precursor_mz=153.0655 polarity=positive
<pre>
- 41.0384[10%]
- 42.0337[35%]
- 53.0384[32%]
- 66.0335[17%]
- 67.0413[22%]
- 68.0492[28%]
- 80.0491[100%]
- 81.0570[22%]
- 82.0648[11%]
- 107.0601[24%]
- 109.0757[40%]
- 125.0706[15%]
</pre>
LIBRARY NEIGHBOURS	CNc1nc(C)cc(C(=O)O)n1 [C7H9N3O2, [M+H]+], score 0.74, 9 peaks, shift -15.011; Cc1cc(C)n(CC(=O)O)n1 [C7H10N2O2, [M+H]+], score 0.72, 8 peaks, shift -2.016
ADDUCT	[M+H]+
CANDIDATE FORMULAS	C7H8N2O2 (-2.3 ppm)
FORMULA	C7H8N2O2
SMILES	Cc1cc(C(=O)O)c(C)nn1
INSTRUMENT	Orbitrap ID-X
COLLISION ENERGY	NCE 60
